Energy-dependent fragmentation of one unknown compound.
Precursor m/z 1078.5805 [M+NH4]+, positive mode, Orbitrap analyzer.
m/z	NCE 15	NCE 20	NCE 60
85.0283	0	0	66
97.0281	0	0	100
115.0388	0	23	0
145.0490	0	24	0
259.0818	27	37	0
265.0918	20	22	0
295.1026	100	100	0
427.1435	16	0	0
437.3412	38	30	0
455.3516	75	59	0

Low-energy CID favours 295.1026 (C11H19O9+), whereas high-energy CID favours 97.0281 (C5H5O2+).
Can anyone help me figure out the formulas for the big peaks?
455.3516 C30H47O3+, 437.3412 C30H45O2+, 295.1026 C11H19O9+, 265.0918 C10H17O8+, 259.0818 C11H15O7+, 145.0490 C6H9O4+, 115.0388 C5H7O3+, 97.0281 C5H5O2+
Empirical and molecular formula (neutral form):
C52H84O22
Biosynthetic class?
Terpenoids; Triterpenoids; Oleanane triterpenoids
What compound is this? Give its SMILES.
CC1(C=O)CCC23COC4(CCC5C6(C)CCC(OC7OCC(OC8OC(CO)C(O)C(O)C8OC8OCC(O)C(O)C8O)C(O)C7OC7OC(CO)C(O)C(O)C7O)C(C)(C)C6CCC5(C)C4(C)CC2O)C3C1
Name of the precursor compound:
Ardisiacrispin A
From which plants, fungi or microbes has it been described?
Cyclamen coum, Ardisia crenata, Cyclamen repandum, Cyclamen mirabile and 16 more
